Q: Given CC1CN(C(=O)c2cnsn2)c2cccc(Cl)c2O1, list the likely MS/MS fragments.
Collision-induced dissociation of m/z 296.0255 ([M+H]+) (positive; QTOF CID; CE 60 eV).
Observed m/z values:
84.9857:263 <C2HN2S+>;
85.9697:975;
98.9997:98 <C5H4Cl+>;
112.9807:999 <C3HN2OS+>;
126.9946:78 <C6H4ClO+>;
146.0598:62 <C9H8NO+>;
154.0058:466 <C7H5ClNO+>
